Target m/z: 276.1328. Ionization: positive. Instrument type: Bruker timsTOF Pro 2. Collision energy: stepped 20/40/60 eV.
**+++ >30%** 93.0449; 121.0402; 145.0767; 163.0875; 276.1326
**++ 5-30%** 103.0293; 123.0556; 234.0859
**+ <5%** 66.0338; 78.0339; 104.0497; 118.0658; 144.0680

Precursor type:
[M+H]+
Formula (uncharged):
C12H16F3N3O
Looking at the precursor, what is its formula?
C12H17F3N3O+
For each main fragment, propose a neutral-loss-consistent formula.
163.0875 C9H11N2O+; 121.0402 C6H5N2O+; 93.0449 C5H5N2+
Please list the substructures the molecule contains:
amide, pyridine, trifluoromethyl
Candidate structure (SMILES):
CC(C)Nc1ncccc1C(=O)N(C)CC(F)(F)F
